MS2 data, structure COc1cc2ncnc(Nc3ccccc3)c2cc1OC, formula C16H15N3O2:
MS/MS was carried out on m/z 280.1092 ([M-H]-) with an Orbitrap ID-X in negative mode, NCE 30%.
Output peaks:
222.0665	3	C13H8N3O-
236.0822	4	C14H10N3O-
250.0613	69	C14H8N3O2-
264.0769	24	C15H10N3O2-
265.0846	100	C15H11N3O2-
280.1081	13	C16H14N3O2-
